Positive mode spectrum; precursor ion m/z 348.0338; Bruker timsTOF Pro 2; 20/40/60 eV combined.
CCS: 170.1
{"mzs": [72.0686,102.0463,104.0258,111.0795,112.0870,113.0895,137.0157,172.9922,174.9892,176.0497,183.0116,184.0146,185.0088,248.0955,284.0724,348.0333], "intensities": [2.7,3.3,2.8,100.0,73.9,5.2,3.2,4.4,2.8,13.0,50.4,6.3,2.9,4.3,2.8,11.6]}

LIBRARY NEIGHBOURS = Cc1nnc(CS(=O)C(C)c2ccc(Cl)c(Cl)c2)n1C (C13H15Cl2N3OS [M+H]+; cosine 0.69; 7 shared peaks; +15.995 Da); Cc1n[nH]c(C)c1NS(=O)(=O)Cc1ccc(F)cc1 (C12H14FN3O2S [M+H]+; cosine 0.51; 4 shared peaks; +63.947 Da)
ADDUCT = [M+H]+
CANDIDATE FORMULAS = C13H15Cl2N3O2S (+0.9 ppm), C13H10N5O3PS (+6.7 ppm), C10H10ClF4N3O4 (-8.9 ppm); 113 CHNOPSFCl formulas within 10 ppm
FORMULA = C13H15Cl2N3O2S
FRAGMENTS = 172.9922 C8H7Cl2+; 137.0157 C8H6Cl+; 112.0870 C5H10N3+; 102.0463 C8H6+
SMILES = Cc1nnc(CS(=O)(=O)C(C)c2ccc(Cl)c(Cl)c2)n1C
NAME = 3-{[1-(3,4-dichlorophenyl)ethanesulfonyl]methyl}-4,5-dimethyl-4H-1,2,4-triazole
